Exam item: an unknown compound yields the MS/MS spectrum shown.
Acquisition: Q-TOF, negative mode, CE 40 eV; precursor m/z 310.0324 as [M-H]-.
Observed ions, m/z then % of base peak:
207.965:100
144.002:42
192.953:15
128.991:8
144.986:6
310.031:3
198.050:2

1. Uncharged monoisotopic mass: 311.0394
2. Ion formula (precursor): C11H14ClFNO4S-
3. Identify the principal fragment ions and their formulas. 207.965 C6H4ClFNO2S-, 192.953 C6H3ClFO2S-, 128.991 C6H3ClF-
4. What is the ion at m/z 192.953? C6H3ClFO2S-
5. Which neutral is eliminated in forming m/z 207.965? C5H10O2
6. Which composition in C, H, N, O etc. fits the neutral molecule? C11H15ClFNO4S
7. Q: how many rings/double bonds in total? 4
8. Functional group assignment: alcohol; sulfonamide; benzene ring; aryl fluoride; aryl chloride
9. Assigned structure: O=S(=O)(NCC(C)(CO)CO)c1cc(F)cc(Cl)c1
